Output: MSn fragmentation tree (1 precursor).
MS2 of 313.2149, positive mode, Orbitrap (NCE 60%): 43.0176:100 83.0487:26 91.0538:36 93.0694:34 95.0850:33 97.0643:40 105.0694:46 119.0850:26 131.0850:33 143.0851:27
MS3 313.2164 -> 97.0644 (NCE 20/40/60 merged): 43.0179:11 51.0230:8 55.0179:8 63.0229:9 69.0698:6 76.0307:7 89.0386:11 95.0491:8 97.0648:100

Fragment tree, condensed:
C21H29O2+ -(C15H20O)-> C6H9O+
Adduct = [M+H]+
Formula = C21H28O2
Class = Steroids and steroid derivatives / Pregnane steroids
Name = Pregna-4,6-diene-3,20-dione
Smiles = CC(=O)C1CCC2C3C=CC4=CC(=O)CCC4(C)C3CCC12C
